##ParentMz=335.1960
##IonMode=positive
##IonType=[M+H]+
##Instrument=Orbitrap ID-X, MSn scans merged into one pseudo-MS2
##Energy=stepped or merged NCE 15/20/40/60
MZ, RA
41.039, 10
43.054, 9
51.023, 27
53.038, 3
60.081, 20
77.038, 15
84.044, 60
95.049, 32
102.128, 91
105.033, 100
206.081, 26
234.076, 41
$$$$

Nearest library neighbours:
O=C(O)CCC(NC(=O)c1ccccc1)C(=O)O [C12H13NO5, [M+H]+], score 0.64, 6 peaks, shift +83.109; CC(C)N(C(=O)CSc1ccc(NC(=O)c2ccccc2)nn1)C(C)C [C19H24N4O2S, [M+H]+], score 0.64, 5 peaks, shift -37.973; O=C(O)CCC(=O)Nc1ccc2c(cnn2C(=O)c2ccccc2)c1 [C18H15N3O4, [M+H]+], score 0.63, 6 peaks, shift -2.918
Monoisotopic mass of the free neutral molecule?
334.1893
Possible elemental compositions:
C12H27N6O3P (+1.5 ppm), C18H26N2O4 (-1.6 ppm), C19H27FN2S (+2.5 ppm); 12 CHNOPSFCl formulas within 5 ppm
Which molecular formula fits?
C18H26N2O4
Major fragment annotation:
234.076 C12H12NO4+, 105.033 C7H5O+, 102.128 C6H16N+, 95.049 C6H7O+, 84.044 C4H6NO+
Any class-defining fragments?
105.033 = benzoyl, 77.038 = phenyl
Compound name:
proglumide
Which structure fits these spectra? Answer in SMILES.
CCCN(CCC)C(=O)C(CCC(=O)O)NC(=O)c1ccccc1
